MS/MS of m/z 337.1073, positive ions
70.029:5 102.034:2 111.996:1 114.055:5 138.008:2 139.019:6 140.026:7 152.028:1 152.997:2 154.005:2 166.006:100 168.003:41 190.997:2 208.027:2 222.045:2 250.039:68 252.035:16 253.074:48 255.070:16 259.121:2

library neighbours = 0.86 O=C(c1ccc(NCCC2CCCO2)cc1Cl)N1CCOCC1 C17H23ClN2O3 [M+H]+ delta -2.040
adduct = [M+H]+
candidate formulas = C9H20F3N4O2PS (+1.1 ppm), C13H21F5S2 (-1.4 ppm), C15H17ClN4O3 (+3.3 ppm), C8H13F5N6O3 (+9.2 ppm); 93 CHNOPSFCl formulas within 10 ppm
formula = C15H17ClN4O3
fragments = 253.074 C12H14ClN2O2+; 250.039 C11H9ClN3O2+; 166.006 C8H5ClNO+; 140.026 C7H7ClN+; 114.055 C5H8NO2+
groups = amide, aniline nitrogen, benzene ring, morpholine, aryl chloride
smiles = Cc1nc(CNc2ccc(C(=O)N3CCOCC3)c(Cl)c2)no1
instrument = Bruker timsTOF Pro 2
collision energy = 40 eV
ccs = 242.9
